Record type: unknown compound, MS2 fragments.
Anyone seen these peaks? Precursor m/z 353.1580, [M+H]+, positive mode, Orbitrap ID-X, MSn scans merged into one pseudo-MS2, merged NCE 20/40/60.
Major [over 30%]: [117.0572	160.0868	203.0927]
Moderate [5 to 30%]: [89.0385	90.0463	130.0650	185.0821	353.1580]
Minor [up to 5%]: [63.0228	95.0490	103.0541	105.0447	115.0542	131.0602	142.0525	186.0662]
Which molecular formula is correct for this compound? C17H19F3N4O
Canonical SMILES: Cn1nc(-c2cccnc2)cc1C(=O)NC1(C(F)(F)F)CCCCC1
